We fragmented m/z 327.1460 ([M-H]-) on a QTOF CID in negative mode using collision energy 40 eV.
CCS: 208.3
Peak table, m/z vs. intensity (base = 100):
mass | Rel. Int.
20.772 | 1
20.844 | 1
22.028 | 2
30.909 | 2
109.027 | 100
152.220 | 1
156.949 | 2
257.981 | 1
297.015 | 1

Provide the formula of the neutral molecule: C17H20N4O3
Canonical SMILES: COc1ccc(C(NC(=O)Nc2cncnc2OC)C2CC2)cc1
